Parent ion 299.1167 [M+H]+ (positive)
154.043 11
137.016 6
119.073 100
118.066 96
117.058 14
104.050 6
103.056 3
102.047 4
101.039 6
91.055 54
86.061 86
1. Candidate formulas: C15H14F4N2 (+0.4 ppm), C14H19ClN2O3 (+3.4 ppm), C12H15F5N2O (-3.5 ppm), C8H17F2N6O2P (-8.2 ppm), C7H16ClFN8O2 (+8.5 ppm); 36 CHNOPSFCl formulas within 10 ppm
2. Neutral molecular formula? C14H19ClN2O3
3. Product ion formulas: 154.043 C8H9ClN+, 137.016 C8H6Cl+, 119.073 C8H9N+, 118.066 C8H8N+, 117.058 C8H7N+, 101.039 C8H5+, 91.055 C7H7+, 86.061 C4H8NO+
4. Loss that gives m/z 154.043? C6H11NO3
5. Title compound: N-[2-(2-chlorophenyl)-2-methoxyethyl]morpholine-3-carboxamide
6. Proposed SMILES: COC(CNC(=O)C1COCCN1)c1ccccc1Cl
7. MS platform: Bruker timsTOF Pro 2
8. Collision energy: 60 eV
